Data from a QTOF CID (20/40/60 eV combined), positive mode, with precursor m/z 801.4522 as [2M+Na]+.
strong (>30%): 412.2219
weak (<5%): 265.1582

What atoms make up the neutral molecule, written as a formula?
C21H31N3O4
For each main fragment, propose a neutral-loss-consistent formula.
412.2219 C21H31N3NaO4+
In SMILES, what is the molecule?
C1CC(N(C)C(=O)NCC(C)(C)c2ccc3c(c2)OCCO3)C2CN1CCO2
Proposed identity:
1-[2-(2,3-dihydro-1,4-benzodioxin-6-yl)-2-methylpropyl]-3-methyl-3-{4-oxa-1-azabicyclo[3.3.1]nonan-6-yl}urea
